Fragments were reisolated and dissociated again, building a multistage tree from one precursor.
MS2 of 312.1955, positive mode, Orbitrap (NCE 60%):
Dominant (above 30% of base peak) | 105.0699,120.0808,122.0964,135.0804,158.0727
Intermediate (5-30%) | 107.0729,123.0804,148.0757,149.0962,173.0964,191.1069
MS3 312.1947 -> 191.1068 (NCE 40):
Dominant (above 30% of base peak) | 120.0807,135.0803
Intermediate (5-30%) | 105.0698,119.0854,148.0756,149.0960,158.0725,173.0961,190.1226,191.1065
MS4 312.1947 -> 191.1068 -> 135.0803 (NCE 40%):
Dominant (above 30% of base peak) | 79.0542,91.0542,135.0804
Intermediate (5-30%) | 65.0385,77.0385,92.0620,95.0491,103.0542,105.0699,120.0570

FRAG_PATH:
C20H26NO2+ -(C8H11N)-> C12H15O2+ -(C3H4O)-> C9H11O+
{"adduct": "[M+H]+", "formula": "C20H25NO2", "smiles": "COc1ccc(CCCC(=O)Nc2cc(C)ccc2C)cc1C"}
